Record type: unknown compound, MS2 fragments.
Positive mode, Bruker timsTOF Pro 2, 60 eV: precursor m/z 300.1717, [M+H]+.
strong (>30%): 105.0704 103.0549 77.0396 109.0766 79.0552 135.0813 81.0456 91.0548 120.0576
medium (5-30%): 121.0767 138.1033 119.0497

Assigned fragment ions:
135.0813 C9H11O+; 109.0766 C6H9N2+; 105.0704 C8H9+; 103.0549 C8H7+; 91.0548 C7H7+; 81.0456 C4H5N2+; 79.0552 C6H7+; 77.0396 C6H5+
Deduce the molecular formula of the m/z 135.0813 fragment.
C9H11O+
Molecular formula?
C17H21N3O2
Equivalents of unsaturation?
9
Top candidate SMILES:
COc1cccc(C(C)C(=O)N2CCC(c3ccn[nH]3)C2)c1
Exam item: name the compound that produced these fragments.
2-(3-methoxyphenyl)-1-[3-(1H-pyrazol-5-yl)pyrrolidin-1-yl]propan-1-one
